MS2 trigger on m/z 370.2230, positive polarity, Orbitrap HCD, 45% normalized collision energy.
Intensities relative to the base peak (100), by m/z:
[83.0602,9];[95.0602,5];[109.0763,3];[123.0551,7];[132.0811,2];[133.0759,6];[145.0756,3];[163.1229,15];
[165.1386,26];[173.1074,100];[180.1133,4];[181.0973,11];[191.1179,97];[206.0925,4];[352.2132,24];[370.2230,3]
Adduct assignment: [M+H]+. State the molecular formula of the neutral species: C20H27N5O2. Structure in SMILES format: Cn1cc(C(=O)Nc2ccc(N3CCOCC3)cn2)c(C2CCCCC2)n1.
